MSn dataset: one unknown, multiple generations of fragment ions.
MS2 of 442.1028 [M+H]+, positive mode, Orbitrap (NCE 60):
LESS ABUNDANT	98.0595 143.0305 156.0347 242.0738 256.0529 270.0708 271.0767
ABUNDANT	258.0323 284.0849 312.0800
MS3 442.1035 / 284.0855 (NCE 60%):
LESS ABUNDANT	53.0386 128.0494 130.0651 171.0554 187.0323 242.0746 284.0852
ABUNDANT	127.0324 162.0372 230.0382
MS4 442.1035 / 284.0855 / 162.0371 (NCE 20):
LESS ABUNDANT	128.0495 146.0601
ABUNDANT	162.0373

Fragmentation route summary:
C22H18F2N3O3S+, minus C7H4F2O2 gives C15H14N3OS+
What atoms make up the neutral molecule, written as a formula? C22H17F2N3O3S
Which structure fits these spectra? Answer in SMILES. Cc1nc2scc(-c3cccc(NC(=O)COc4ccc(F)cc4F)c3)n2c(=O)c1C
